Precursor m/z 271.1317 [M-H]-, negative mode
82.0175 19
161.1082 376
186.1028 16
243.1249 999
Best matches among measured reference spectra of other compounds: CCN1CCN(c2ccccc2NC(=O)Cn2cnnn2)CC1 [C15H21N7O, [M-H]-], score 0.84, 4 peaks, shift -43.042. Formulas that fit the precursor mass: C13H16N6O (+1.5 ppm), C13H24N2S2 (+3.3 ppm), C18H18F2 (+4.8 ppm), C15H22F2S (-7.5 ppm); 19 CHNOPSFCl formulas within 10 ppm. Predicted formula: C13H16N6O. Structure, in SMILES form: O=C(Cn1cnnn1)Nc1ccccc1N1CCCC1. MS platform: Bruker timsTOF Pro 2. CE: 20 eV. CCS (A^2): 162.8.
